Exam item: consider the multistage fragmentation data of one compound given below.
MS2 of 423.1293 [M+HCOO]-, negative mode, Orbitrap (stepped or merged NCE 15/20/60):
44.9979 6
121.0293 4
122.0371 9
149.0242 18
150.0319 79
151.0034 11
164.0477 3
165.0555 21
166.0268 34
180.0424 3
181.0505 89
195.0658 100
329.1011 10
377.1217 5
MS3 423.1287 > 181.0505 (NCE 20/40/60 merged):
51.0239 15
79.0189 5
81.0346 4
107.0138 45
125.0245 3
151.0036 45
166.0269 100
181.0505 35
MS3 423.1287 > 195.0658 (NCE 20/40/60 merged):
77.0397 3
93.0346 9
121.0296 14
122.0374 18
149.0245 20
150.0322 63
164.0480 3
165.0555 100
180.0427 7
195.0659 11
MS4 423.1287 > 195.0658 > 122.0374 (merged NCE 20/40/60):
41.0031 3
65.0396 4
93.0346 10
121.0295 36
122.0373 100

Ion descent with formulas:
C20H23O10- -(C11H14O6)-> C9H9O4-
C20H23O10- -(C10H12O6)-> C10H11O4- -(C3H5O2)-> C7H6O2-
MolecularFormula: C19H22O8
2D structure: COC(=O)c1ccc(OC(CO)C(O)c2ccc(O)c(OC)c2)c(OC)c1
